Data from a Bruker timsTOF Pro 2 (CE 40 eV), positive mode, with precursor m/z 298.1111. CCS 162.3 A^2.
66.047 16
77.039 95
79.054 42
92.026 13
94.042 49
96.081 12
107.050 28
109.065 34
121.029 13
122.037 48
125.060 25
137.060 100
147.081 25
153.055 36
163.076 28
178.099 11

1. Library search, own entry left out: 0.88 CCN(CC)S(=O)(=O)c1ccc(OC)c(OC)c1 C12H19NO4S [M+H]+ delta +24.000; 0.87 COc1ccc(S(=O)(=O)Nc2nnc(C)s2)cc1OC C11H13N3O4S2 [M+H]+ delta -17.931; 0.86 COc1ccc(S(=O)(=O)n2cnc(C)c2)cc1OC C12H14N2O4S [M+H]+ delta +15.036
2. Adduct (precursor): [M+H]+
3. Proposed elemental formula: C14H19NO4S
4. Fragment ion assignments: 137.060 C8H9O2+, 94.042 C6H6O+, 77.039 C6H5+
5. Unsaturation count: 6
6. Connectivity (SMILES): C=CCN(CC=C)S(=O)(=O)c1ccc(OC)c(OC)c1
7. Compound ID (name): 3,4-dimethoxy-N,N-bis(prop-2-en-1-yl)benzene-1-sulfonamide
